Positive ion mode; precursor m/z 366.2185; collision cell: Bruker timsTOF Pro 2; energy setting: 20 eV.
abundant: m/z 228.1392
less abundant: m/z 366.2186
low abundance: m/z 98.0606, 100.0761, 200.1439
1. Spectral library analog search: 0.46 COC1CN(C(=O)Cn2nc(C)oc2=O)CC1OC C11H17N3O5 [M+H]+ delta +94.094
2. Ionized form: [M+H]+
3. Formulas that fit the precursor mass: C16H33Cl2N5 (-0.2 ppm), C15H27N9S (+0.6 ppm), C22H27N3O2 (+2.5 ppm), C15H32FN5S2 (+8.0 ppm); 34 CHNOPSFCl formulas within 10 ppm
4. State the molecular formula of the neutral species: C22H27N3O2
5. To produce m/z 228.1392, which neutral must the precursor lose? C7H10N2O
6. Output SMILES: Cc1noc(C2CC2)c1NC(=O)N1CCCC1C1CCCc2ccccc21
7. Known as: N-(5-cyclopropyl-3-methyl-1,2-oxazol-4-yl)-2-(1,2,3,4-tetrahydronaphthalen-1-yl)pyrrolidine-1-carboxamide
